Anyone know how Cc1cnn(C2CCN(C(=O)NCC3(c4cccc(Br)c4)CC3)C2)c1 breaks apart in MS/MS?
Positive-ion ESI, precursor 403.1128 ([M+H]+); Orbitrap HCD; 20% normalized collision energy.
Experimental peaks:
152.1181|0.17, 178.0974|1.00, 195.1240|0.08, 403.1124|0.09
